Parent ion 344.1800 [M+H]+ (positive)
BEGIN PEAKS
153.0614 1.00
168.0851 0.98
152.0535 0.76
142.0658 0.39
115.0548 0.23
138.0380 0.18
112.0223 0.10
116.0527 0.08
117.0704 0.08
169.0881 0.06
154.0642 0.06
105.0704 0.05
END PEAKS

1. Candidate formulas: C10H26ClN7O4 (-2.2 ppm), C19H25N3OS (+2.6 ppm), C18H27ClFNO2 (+3.8 ppm), C21H26ClNO (+7.1 ppm); 42 CHNOPSFCl formulas within 10 ppm
2. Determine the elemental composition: C19H25N3OS
3. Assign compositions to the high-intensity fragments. 168.0851 C9H14NS+, 153.0614 C8H11NS+, 152.0535 C8H10NS+
4. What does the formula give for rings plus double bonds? 9
5. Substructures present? urea, benzene ring, thiazole
6. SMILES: CC(NC(=O)N1CCc2ccccc2C1)c1nc(C(C)(C)C)cs1
7. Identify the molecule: N-[1-(4-tert-butyl-1,3-thiazol-2-yl)ethyl]-1,2,3,4-tetrahydroisoquinoline-2-carboxamide
8. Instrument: Bruker timsTOF Pro 2
9. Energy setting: 60 eV
10. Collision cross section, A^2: 186.6
